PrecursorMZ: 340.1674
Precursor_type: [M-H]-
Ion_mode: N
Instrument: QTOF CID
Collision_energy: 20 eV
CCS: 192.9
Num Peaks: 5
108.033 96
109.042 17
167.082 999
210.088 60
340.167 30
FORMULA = C19H23N3O3
FRAGMENTS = 210.088 C9H12N3O3-; 167.082 C8H11N2O2-; 108.033 C5H4N2O-
GROUPS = methoxy, urea, benzene ring, pyridine
SMILES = COCCn1cc(NC(=O)NC2(C)Cc3ccccc3C2)ccc1=O
